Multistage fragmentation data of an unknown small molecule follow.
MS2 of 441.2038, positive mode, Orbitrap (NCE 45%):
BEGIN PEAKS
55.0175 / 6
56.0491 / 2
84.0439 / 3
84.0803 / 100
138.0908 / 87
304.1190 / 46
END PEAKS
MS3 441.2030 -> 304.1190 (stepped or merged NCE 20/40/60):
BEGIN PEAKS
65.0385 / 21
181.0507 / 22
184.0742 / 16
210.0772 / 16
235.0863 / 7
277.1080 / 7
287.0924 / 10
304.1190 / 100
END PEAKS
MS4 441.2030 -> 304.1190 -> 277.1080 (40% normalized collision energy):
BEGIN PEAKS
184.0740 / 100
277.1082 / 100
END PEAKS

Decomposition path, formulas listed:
C25H25N6O2+ -(C8H11NO)-> C17H14N5O+ -(CHN)-> C16H13N4O+
Q: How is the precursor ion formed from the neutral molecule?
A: [M+H]+
Q: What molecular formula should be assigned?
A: C25H24N6O2
Q: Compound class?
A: Benzene and substituted derivatives / Diphenylethers
Q: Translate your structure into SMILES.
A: C=CC(=O)N1CCCC(n2nc(-c3ccc(Oc4ccccc4)cc3)c3c(N)ncnc32)C1
Q: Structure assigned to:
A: Ibrutinib
